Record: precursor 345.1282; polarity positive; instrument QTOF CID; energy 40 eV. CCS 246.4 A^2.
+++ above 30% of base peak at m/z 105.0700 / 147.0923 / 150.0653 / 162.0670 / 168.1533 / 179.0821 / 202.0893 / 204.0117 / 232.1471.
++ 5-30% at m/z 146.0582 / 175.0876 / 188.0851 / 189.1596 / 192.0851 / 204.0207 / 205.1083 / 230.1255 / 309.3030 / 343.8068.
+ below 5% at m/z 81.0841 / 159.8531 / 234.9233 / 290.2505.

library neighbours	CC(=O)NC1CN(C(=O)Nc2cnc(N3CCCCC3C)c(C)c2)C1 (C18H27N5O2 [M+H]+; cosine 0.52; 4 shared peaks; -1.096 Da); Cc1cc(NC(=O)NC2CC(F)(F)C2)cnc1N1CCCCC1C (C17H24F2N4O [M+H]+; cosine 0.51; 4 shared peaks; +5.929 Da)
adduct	[M+H]+
neutral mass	344.1195
candidate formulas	C18H18ClFN4 (+1.5 ppm), C13H23F3N2OS2 (+1.6 ppm), C18H20N2O3S (+4.2 ppm), C12H20ClF3N4O2 (-5.1 ppm), C23H20OS (-7.4 ppm); 78 CHNOPSFCl formulas within 10 ppm
formula	C18H20N2O3S
smiles	Cc1cccc(CS(=O)(=O)NCCN2C(=O)Cc3ccccc32)c1
